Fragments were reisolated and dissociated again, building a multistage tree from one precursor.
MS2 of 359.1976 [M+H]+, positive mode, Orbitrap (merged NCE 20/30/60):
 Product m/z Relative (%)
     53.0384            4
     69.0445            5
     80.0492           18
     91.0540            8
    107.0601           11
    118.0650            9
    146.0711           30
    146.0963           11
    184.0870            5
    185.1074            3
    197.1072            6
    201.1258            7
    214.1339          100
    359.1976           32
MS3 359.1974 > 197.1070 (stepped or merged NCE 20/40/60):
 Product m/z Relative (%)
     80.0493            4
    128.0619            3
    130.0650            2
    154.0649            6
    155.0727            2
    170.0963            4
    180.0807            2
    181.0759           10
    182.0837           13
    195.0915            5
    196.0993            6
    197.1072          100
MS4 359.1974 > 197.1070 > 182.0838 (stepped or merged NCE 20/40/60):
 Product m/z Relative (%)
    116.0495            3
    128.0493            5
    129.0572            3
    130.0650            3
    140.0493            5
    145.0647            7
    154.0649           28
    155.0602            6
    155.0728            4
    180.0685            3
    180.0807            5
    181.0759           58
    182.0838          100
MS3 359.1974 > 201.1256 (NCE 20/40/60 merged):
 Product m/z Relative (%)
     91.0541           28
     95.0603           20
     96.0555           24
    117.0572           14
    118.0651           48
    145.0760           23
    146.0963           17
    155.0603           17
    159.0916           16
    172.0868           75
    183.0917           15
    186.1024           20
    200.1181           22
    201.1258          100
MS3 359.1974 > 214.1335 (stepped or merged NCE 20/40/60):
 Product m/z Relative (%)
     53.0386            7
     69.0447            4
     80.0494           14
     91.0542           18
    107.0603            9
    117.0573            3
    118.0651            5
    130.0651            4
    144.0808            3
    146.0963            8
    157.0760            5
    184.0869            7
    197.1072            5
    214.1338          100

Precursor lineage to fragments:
C21H23N6+ -(C8H10N4)-> C13H13N2+ -(CH3)-> C12H10N2+
C21H23N6+ -(C9H8N3)-> C12H15N3+
C21H23N6+ -(C8H7N3)-> C13H16N3+
Formula	C21H22N6
Smiles	CCc1c(NCc2ncnn2-c2ccccc2)cnn1-c1ccccc1C
